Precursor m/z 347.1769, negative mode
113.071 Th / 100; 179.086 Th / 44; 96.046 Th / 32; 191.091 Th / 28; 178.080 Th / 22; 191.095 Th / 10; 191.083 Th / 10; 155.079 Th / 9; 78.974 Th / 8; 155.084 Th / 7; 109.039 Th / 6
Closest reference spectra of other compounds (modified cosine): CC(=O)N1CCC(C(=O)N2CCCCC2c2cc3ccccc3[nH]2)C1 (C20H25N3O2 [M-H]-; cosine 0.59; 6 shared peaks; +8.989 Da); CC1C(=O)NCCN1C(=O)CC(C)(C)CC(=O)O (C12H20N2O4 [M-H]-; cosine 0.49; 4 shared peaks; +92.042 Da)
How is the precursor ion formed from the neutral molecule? [M-H]-
Candidate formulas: C15H29F4O2P (+0.1 ppm), C22H24N2O2 (+1.1 ppm), C16H30Cl2N4 (-1.7 ppm), C15H29N2O5P (+7.9 ppm); 41 CHNOPSFCl formulas within 10 ppm
Deduce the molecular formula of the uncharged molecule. C22H24N2O2
Which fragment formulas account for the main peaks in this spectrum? 179.086 C14H11-; 178.080 C14H10-; 155.084 C7H11N2O2-; 113.071 C5H9N2O-; 109.039 C5H5N2O-; 96.046 C5H6NO-
What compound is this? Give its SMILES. O=C1CCC(NC(=O)CCCc2ccc3c(c2)-c2ccccc2C3)CN1
Instrument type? Bruker timsTOF Pro 2
Collision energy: 60 eV
CCS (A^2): 179.7
